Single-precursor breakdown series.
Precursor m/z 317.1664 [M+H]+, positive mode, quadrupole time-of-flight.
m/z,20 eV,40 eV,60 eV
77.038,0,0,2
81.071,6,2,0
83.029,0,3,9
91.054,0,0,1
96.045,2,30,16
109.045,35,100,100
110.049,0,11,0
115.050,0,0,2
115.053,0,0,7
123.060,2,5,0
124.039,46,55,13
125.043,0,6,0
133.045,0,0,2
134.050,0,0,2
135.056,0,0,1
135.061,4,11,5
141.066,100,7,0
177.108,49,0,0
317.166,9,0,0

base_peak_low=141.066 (C6H9N2O2+); base_peak_high=109.045 (C7H6F+)
- Assign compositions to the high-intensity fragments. 177.108 C12H14F+; 141.066 C6H9N2O2+; 135.061 C9H8F+; 124.039 C6H6NO2+; 109.045 C7H6F+; 96.045 C5H6NO+
- Chemical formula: C18H21FN2O2
- Elucidated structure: Cc1cc(CC(=O)NC(c2ccccc2F)C2CCCC2)no1
